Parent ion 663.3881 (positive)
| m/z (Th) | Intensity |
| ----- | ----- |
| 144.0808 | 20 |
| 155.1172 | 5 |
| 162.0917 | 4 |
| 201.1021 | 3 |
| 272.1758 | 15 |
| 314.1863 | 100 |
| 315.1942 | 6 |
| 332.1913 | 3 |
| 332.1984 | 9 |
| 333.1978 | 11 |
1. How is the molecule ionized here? [2M+H]+
2. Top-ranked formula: C18H25N3O3
3. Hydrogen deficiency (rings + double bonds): 8
4. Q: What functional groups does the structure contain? amide, alcohol, aniline nitrogen, benzene ring, piperidine
5. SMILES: CC(=O)NC1CCCN(C(=O)CN2CCc3ccc(CO)cc32)C1
6. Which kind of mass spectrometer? Bruker timsTOF Pro 2
7. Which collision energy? 40 eV
8. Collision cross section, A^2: 242.4
